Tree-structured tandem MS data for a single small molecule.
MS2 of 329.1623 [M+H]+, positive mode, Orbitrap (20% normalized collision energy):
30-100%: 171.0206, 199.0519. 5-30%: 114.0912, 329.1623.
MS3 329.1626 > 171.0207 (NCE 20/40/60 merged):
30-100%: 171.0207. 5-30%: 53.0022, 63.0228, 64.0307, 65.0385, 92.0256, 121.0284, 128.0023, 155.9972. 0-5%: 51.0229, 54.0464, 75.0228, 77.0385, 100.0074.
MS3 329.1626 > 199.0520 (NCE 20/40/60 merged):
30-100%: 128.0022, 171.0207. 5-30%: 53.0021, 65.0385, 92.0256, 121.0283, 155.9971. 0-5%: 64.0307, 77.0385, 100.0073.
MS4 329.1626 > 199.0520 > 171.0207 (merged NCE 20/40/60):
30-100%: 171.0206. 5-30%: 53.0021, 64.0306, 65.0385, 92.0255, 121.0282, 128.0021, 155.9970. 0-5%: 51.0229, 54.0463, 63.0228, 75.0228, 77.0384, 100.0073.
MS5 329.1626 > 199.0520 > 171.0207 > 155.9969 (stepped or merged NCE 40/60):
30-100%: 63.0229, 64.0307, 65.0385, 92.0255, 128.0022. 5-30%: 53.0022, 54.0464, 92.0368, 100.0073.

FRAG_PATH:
C16H26ClN2O3+ -(C8H18N2O)-> C8H8ClO2+
C16H26ClN2O3+ -(C6H14N2O)-> C10H12ClO2+ -(C2H4)-> C8H8ClO2+ -(CH3)-> C7H5ClO2+
Question: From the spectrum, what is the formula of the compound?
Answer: C16H25ClN2O3
Question: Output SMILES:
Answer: C1CN(CCNCc2cc(Cl)c(OCC)c(OC)c2)CCO1
